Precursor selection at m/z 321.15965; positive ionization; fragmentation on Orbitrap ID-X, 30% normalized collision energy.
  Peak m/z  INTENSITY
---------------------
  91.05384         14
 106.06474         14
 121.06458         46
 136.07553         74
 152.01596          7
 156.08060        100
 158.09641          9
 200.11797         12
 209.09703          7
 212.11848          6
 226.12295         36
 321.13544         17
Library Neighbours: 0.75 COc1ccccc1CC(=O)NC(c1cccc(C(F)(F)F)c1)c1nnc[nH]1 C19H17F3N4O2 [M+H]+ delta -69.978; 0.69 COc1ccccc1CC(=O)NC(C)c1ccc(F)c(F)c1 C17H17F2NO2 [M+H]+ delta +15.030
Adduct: [M+H]+
Formula: C20H20N2O2
Diagnostic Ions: 91.05384 = benzyl/tropylium
Smiles: O=C(NCCc1ccc(O)cc1)C(c1ccccc1)n1cccc1
